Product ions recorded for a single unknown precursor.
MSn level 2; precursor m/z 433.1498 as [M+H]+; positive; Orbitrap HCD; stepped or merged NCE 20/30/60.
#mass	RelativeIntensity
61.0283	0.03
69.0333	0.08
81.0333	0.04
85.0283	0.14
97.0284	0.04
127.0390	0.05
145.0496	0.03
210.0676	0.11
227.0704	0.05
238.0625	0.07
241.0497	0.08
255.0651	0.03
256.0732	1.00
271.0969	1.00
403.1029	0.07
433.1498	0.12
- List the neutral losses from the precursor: C6H10O5 (an anhydrohexose) to 271.0969
- Elemental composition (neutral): C22H24O9
- Structure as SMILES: COc1c(O)ccc2c1C(=O)c1c(O)cc(C)cc1C2C1OC(CO)C(O)C(O)C1O
- Name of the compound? Homonataloin B
